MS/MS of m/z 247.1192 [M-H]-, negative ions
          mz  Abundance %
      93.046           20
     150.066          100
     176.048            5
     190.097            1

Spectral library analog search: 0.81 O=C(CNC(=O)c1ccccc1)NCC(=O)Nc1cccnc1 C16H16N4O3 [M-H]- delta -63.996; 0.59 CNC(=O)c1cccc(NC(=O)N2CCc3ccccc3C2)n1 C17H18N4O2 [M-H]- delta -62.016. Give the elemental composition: C12H16N4O2. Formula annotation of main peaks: 176.048 C8H6N3O2-, 150.066 C7H8N3O-, 93.046 C5H5N2-. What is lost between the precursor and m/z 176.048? C4H9N. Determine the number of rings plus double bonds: 7. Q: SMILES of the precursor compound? C=C(C)CNC(=O)Nc1cccc(C(=O)NC)n1. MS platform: Bruker timsTOF Pro 2. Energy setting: 20 eV. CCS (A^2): 171.8.
